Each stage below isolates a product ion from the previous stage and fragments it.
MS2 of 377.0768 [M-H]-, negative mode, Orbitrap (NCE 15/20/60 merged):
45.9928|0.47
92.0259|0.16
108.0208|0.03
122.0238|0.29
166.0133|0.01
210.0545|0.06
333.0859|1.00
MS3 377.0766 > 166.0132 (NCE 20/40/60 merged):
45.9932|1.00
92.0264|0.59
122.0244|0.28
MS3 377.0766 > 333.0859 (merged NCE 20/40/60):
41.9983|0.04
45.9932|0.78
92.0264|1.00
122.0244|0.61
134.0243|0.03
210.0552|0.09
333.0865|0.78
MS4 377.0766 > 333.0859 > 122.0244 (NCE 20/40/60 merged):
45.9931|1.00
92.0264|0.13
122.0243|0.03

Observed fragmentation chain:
C20H13N2O6- -(CO2)-> C19H13N2O4- -(C13H9NO2)-> C6H4NO2-
Suggest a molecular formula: C20H14N2O6. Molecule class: Anilides. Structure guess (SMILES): O=C(Nc1ccc(Oc2ccccc2)cc1)c1cccc([N+](=O)[O-])c1C(=O)O.
